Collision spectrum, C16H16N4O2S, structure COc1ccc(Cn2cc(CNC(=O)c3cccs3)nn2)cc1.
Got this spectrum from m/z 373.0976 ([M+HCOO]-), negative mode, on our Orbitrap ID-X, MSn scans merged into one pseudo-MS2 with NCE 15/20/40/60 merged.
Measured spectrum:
mz_values = [327.0910, 126.0018, 82.9960, 44.9977, 41.9983]
intensity_values = [65, 74, 45, 1000, 62]
